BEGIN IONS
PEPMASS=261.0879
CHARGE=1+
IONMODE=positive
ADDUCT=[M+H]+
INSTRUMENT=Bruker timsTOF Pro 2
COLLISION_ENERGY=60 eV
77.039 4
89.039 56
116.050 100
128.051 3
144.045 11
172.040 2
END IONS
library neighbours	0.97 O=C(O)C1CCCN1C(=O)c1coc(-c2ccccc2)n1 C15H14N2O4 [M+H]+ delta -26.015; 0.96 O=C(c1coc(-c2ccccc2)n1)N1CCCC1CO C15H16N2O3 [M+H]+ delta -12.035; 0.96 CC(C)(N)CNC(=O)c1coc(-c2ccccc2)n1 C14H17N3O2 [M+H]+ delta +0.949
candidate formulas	C6H18ClN4O3P (+0.5 ppm), C13H12N2O4 (+3.5 ppm), C10H16ClF3O2 (+5.9 ppm), C7H13N6O3P (+7.5 ppm), C9H18ClFO5 (-7.9 ppm); 28 CHNOPSFCl formulas within 10 ppm
formula	C13H12N2O4
fragments	144.045 C9H6NO+; 116.050 C8H6N+; 77.039 C6H5+
diagnostic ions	77.039 = phenyl
groups	carboxylic acid, amide, benzene ring
smiles	O=C(O)CCNC(=O)c1coc(-c2ccccc2)n1
name	3-[(2-phenyl-1,3-oxazol-4-yl)formamido]propanoic acid
